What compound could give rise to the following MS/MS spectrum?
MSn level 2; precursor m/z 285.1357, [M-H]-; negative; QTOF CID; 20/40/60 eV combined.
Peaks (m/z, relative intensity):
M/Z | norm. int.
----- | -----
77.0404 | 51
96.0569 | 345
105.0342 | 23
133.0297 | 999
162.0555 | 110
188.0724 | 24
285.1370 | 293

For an [M-H]- ion, the uncharged species has mass 285.1357 + 1.0073 = 286.1430 Da.
Against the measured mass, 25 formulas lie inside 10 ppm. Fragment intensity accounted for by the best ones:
C15H18N4O2 0.0 ppm, 100%
C8H18N10S -2.4 ppm, 100%
C10H19ClN8 +3.0 ppm, 100%
The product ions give C15H18N4O2 and C8H18N10S the same support; formula: C15H18N4O2 (0.0 ppm, RDBE 9).
Peak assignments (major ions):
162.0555 C9H8NO2-, loss of C6H9N3
133.0297 C8H5O2-, loss of C7H12N4
96.0569 C4H6N3-, loss of C11H11NO2
77.0404 C6H5-, loss of C9H12N4O2
Parts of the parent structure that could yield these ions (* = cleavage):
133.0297 *C(=O)Cc1ccccc1O
96.0569 *n1nc(C)nc1C
77.0404 *c1ccccc1*
What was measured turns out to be Cc1nc(C)n(C2CN(C(=O)Cc3ccccc3O)C2)n1, i.e. C15H18N4O2.
Be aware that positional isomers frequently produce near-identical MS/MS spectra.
